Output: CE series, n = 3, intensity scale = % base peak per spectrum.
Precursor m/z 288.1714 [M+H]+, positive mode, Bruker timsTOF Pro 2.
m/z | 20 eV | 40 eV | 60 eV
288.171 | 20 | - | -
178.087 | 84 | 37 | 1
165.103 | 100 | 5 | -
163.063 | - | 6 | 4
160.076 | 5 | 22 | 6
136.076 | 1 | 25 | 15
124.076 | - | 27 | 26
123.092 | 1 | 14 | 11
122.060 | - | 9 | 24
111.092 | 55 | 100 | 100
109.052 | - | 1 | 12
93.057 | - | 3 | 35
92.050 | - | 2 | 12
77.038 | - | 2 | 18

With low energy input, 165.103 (C9H13N2O+) is the prominent product ion; with high energy input, 111.092 (C6H11N2+) is.
- Exercise: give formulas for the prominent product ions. 178.087 C10H12NO2+; 165.103 C9H13N2O+; 160.076 C10H10NO+; 136.076 C8H10NO+; 124.076 C7H10NO+; 123.092 C7H11N2+; 122.060 C7H8NO+; 111.092 C6H11N2+
- Best-fit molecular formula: C16H21N3O2
- Proposed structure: COc1ccc(NC(=O)CCn2nc(C)c(C)c2C)cc1
- Compound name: N-(4-methoxyphenyl)-3-(3,4,5-trimethyl-1H-pyrazol-1-yl)propanamide
